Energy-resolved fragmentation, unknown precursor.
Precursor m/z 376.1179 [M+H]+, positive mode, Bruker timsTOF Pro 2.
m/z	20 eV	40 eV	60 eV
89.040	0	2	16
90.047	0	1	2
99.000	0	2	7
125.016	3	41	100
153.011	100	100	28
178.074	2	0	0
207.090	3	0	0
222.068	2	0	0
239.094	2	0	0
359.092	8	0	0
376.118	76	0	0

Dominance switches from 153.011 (C8H6ClO+) to 125.016 (C7H6Cl+) across the collision energy range.
{"fragments": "153.011 C8H6ClO+, 125.016 C7H6Cl+, 89.040 C7H5+", "formula": "C17H18ClN5O3", "smiles": "O=C(N)c1cc(C(=O)NC2CCN(C(=O)c3cc(Cl)ccc3C)C2)n[nH]1"}
